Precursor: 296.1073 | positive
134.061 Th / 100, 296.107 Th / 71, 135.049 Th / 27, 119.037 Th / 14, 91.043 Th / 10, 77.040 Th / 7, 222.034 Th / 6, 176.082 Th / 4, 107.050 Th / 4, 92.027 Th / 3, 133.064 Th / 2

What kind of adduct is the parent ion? [M+H]+
Uncharged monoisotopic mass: 295.0991
Determine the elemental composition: C13H17N3O3S
Write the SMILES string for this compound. COc1ccc(-c2nc(S(=O)(=O)CC(C)C)n[nH]2)cc1
Name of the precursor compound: 5-(4-methoxyphenyl)-3-(2-methylpropanesulfonyl)-1H-1,2,4-triazole
Instrument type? Bruker timsTOF Pro 2
Collision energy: 20/40/60 eV combined
Collision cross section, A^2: 172.1
